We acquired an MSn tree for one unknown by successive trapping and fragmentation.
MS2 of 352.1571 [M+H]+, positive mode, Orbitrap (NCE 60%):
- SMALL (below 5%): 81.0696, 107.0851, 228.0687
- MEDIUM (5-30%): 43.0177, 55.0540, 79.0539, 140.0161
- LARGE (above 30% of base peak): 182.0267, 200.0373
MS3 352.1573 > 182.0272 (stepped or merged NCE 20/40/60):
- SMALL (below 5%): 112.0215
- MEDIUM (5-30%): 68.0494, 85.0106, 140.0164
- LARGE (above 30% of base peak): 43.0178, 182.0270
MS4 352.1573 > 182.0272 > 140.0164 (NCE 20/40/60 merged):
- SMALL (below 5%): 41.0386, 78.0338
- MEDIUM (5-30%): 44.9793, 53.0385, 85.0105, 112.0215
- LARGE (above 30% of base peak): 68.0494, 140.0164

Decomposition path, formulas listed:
C18H26NO4S+ -(C10H18O2)-> C8H8NO2S+ -(C2H2O)-> C6H6NOS+
Formula: C18H25NO4S
Smiles: c1(NC(=O)CCC2CCCC2)sc(C(C)=O)c(C)c1C(=O)OCC
